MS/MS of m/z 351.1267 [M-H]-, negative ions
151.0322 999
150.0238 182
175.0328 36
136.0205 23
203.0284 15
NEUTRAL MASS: 352.1336
FORMULA: C19H17FN4O2
SMILES: c1(F)ccc2oc(NC3CC(=O)N(C4CC4)C3c3cccnc3)nc2c1
NAME: (4R,5S)-1-cyclopropyl-4-[(5-fluoro-1,3-benzoxazol-2-yl)amino]-5-(pyridin-3-yl)pyrrolidin-2-one
INSTRUMENT: Bruker timsTOF Pro 2
COLLISION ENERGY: 60 eV
CCS: 182.2
